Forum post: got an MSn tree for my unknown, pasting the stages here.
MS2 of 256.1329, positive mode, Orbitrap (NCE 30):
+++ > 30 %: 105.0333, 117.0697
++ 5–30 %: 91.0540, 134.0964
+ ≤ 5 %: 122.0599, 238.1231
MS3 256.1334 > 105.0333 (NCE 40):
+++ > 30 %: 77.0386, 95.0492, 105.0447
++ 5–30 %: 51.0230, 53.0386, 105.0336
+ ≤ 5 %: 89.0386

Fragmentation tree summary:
C16H18NO2+ -(C9H13NO)-> C7H5O+
Question: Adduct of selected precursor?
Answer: [M+H]+
Question: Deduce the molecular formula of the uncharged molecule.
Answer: C16H17NO2
Question: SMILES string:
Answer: O=C(NC(CO)Cc1ccccc1)c1ccccc1
Question: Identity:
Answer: N-benzoylphenylalaninol
